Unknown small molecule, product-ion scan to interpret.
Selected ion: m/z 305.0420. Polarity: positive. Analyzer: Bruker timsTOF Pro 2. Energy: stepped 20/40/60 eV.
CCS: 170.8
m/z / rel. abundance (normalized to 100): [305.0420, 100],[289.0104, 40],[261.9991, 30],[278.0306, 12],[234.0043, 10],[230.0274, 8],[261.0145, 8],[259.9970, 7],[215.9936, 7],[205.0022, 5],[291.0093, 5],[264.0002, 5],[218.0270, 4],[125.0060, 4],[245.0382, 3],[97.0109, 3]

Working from [M+H]+: M = 305.0420 - 1.0073 = 304.0347 Da.
Accurate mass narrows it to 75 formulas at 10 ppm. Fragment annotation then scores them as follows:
C8H11F3N2O5S +2.1 ppm, 93%
C14H12N2O2S2 +2.3 ppm, 93%
C10H8F3N4O2P +3.4 ppm, 93%
Equal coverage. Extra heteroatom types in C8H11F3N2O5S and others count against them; C14H12N2O2S2 stands (+2.3 ppm, RDBE 10).
Given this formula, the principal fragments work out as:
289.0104 C13H9N2O2S2+, loss of CH4
261.0145 C12H9N2OS2+, loss of C2H4O
218.0270 C11H8NO2S+, loss of C3H5NS
Suggested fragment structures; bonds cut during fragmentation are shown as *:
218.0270 *C=Cc1nc2cc(OC)c(OC)cc2s1
Candidate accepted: s1c(C=Cc2cncs2)nc2cc(OC)c(OC)cc12, C14H12N2O2S2.
